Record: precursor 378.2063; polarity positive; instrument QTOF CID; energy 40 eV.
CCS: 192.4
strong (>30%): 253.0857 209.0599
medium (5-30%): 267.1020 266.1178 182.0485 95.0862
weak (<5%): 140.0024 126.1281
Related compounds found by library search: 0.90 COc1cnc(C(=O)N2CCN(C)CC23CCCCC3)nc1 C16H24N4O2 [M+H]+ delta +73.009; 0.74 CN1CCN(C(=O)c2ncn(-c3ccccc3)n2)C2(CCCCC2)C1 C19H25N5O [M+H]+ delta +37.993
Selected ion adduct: [M+H]+
Molecular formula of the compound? C19H28ClN5O
If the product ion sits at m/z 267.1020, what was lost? C7H13N
SMILES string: C12(CCCCC1)CN(C)CCN2C(=O)c1nc(N2CCCC2)ncc1Cl
